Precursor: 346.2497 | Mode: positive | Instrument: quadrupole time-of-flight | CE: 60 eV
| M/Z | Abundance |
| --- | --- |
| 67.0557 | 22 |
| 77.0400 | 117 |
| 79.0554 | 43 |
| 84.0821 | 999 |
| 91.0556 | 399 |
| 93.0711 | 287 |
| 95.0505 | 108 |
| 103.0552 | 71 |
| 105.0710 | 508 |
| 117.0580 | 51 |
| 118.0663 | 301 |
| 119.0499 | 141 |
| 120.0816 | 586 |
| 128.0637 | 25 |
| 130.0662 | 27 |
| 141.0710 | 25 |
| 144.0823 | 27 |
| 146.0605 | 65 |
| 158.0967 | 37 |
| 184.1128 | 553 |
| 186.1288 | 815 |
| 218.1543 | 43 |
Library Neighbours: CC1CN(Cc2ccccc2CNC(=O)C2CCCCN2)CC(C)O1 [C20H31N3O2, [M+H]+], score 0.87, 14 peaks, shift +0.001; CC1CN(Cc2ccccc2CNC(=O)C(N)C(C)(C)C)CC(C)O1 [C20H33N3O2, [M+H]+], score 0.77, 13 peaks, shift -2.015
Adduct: [M+H]+
Candidate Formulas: C20H31N3O2 (+2.3 ppm), C10H29F2N9O2 (+3.5 ppm), C15H31F4N3O (+6.1 ppm), C15H29F2N7 (-8.2 ppm), C18H30F3N3 (+9.4 ppm); 14 CHNOPSFCl formulas within 10 ppm
Formula: C20H31N3O2
Fragments: 186.1288 C13H16N+, 184.1128 C13H14N+, 120.0816 C8H10N+, 118.0663 C8H8N+, 105.0710 C8H9+, 93.0711 C7H9+, 91.0556 C7H7+, 84.0821 C5H10N+
Smiles: C1CCC(N)(C(=O)NCc2ccccc2CN2CC(C)OC(C)C2)C1
